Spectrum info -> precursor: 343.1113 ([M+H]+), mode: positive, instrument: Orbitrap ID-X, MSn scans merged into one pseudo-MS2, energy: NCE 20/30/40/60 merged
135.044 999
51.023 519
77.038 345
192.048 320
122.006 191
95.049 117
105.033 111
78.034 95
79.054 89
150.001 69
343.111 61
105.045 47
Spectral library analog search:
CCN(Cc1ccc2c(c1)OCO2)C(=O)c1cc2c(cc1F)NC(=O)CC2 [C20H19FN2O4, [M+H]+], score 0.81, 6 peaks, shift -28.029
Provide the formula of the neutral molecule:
C18H18N2O3S
Which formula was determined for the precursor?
C18H19N2O3S+
Can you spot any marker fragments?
135.044 = methylenedioxybenzyl or methoxybenzoyl, 77.038 = phenyl
Any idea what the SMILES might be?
CC(C)n1cc2cc(C(=O)NCc3ccc4c(c3)OCO4)sc2c1
What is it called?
N-[(2H-1,3-BENZODIOXOL-5-YL)METHYL]-5-(PROPAN-2-YL)-5H-THIENO[2,3-C]PYRROLE-2-CARBOXAMIDE
